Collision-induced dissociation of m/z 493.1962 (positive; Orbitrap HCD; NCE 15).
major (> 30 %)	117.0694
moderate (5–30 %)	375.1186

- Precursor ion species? [M+H]+
- Predicted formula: C27H28N2O7
- Exercise: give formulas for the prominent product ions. 375.1186 C18H19N2O7+, 117.0694 C9H9+
- What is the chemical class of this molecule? Pyridines and derivatives / Hydropyridines
- Annotated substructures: ester; methoxy; nitro; benzene ring
- Compound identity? cilnidipine
- Predicted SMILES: COCCOC(=O)C1=C(C)NC(C)=C(C(=O)OCC=Cc2ccccc2)C1c1cccc([N+](=O)[O-])c1
